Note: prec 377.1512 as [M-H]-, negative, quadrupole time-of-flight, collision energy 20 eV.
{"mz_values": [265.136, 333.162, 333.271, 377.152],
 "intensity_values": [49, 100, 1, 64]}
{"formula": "C22H22N2O4", "fragments": "333.162 C21H21N2O2-, 265.136 C17H17N2O-", "smiles": "O=C(Cc1ccc(NC(=O)C2(C(=O)O)CC2)cc1)N1CCCc2ccccc21"}
